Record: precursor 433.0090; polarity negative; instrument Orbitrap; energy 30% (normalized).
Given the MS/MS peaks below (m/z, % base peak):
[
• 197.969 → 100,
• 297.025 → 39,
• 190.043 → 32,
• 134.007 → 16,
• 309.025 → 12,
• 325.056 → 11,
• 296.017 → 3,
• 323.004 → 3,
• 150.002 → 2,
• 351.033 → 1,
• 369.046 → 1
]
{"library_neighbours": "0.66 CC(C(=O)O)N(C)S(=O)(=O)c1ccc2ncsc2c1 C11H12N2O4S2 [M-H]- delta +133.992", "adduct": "[M-H]-", "neutral_mass": "434.0162", "formula": "C19H15ClN2O4S2", "fragments": "197.969 C7H4NO2S2-, 190.043 C11H9ClN-, 134.007 C7H4NS-", "rdbe": "13", "class": "Organoheterocyclic compounds / Benzothiazoles", "smiles": "c1nc2ccc(S(=O)(=O)n3c(CCCC(=O)O)cc4cc(Cl)ccc43)cc2s1", "name": "Lanifibranor"}
